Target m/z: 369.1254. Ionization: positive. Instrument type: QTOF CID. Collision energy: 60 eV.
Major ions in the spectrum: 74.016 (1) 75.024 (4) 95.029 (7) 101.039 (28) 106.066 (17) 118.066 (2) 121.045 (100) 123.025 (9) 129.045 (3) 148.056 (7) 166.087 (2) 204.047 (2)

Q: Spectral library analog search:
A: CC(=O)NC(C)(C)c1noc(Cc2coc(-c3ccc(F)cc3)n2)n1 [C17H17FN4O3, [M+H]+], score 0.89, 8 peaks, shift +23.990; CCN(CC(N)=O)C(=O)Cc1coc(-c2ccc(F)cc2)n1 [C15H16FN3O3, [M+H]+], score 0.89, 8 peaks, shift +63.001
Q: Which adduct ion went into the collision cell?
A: [M+H]+
Q: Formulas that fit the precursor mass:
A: C20H17FN2O4 (+2.4 ppm), C15H18ClFN6O2 (+4.7 ppm), C16H23ClF2O5 (-5.7 ppm), C17H27ClF2S2 (-8.0 ppm), C17H19ClF2N4O (-9.3 ppm); 119 CHNOPSFCl formulas within 10 ppm
Q: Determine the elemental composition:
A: C20H17FN2O4
Q: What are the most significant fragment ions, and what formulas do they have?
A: 148.056 C9H7FN+, 101.039 C8H5+, 95.029 C6H4F+
Q: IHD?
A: 13
Q: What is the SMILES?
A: O=C(O)CCc1ccc(NC(=O)Cc2coc(-c3ccc(F)cc3)n2)cc1
